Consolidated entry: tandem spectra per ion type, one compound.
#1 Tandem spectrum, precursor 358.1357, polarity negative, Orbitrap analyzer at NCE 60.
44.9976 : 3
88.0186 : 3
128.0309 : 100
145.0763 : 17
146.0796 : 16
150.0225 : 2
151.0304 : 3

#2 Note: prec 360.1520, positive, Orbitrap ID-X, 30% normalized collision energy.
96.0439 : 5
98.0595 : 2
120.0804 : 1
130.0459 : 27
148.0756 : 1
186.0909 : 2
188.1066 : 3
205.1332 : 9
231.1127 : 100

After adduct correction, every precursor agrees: 359.1430 from 358.1357 as [M-H]-; 359.1447 from 360.1520 as [M+H]+.
Question: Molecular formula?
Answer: C19H19F2N3O2
Question: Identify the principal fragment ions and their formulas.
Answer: from the [M-H]- precursor, 128.0309 C6H4F2N-
Question: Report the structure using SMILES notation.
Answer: Cc1ccc(N2CC(CNC(=O)Nc3c(F)cccc3F)CC2=O)cc1
